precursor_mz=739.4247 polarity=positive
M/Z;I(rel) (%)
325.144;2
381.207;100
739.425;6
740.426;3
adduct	[2M+Na]+
formula	C20H27FN4O
instrument	Bruker timsTOF Pro 2
collision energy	stepped 20/40/60 eV
ccs	290.5
